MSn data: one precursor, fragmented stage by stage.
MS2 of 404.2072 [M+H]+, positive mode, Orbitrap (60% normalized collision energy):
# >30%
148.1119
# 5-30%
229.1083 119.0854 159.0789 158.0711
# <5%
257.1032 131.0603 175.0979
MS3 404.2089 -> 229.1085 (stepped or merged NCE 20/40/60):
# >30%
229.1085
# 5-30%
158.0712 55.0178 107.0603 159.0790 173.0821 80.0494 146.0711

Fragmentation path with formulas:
C23H26N5O2+ -(C11H13NO)-> C12H13N4O+
FORMULA: C23H25N5O2
SMILES: Cc1cc(C)c(N2CC(C(=O)NCc3ccnc(-n4ccnc4)c3)CC2=O)c(C)c1
